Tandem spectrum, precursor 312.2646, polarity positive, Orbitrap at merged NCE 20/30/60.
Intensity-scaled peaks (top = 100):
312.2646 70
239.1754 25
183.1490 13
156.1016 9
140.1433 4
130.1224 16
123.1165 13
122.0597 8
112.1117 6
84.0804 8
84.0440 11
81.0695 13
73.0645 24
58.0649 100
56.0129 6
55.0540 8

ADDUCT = [M+H]+
FORMULA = C17H33N3O2
FRAGMENTS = 239.1754 C13H23N2O2+, 73.0645 C4H9O+, 58.0649 C3H8N+
DIAGNOSTIC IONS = 84.0804 = tetrahydropyridinium (piperidine type)
SMILES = CC1CN(C(=O)NC2CC(C)(C)NC(C)(C)C2)CC(C)(C)O1
NAME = 2,2,6-trimethyl-N-(2,2,6,6-tetramethylpiperidin-4-yl)morpholine-4-carboxamide
